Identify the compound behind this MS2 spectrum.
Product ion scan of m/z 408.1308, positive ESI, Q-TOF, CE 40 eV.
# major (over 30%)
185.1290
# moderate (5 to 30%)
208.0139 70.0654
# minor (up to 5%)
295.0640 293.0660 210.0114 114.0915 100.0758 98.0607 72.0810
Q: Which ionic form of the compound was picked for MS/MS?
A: [M+H]+
Q: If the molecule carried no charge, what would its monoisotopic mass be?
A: 407.1224
Q: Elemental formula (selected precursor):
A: C17H22ClF3N3O3+
Q: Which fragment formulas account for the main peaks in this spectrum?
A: 293.0660 C12H13ClF3N2O+, 185.1290 C9H17N2O2+, 114.0915 C6H12NO+, 72.0810 C4H10N+, 70.0654 C4H8N+
Q: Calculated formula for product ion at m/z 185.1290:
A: C9H17N2O2+
Q: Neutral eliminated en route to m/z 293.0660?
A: C5H9NO2
Q: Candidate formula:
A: C17H21ClF3N3O3
Q: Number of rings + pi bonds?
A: 7
Q: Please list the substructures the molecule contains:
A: amide; tertiary amine; benzene ring; morpholine; trifluoromethyl; aryl chloride
Q: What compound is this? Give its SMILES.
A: CC(C(=O)Nc1ccc(Cl)c(C(F)(F)F)c1)N(C)CC(=O)N1CCOCC1
